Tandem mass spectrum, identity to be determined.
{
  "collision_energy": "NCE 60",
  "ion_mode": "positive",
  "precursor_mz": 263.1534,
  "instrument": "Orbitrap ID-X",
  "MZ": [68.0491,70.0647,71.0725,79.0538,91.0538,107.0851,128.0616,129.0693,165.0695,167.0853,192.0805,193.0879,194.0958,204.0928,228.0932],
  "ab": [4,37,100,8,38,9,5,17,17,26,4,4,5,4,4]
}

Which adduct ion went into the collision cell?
[M+H]+
What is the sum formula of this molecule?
C18H18N2
Substructure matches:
secondary amine; nitrile; benzene ring; pyrrolidine
Give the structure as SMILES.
N#CC(c1ccccc1)(c1ccccc1)C1CCNC1
